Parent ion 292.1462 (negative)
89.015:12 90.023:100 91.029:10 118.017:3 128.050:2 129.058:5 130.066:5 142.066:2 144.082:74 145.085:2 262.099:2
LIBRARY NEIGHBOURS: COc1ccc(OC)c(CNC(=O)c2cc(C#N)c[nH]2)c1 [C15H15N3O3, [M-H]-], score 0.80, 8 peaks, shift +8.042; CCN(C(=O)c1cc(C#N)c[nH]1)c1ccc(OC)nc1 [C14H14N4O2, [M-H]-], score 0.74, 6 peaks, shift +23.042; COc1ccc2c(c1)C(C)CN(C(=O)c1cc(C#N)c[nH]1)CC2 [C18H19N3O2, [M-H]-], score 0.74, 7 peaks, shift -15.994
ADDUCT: [M-H]-
FORMULA: C18H19N3O
SMILES: CCC1(CC)CN(C(=O)c2cc(C#N)c[nH]2)c2ccccc21
INSTRUMENT: Bruker timsTOF Pro 2
COLLISION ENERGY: 60 eV
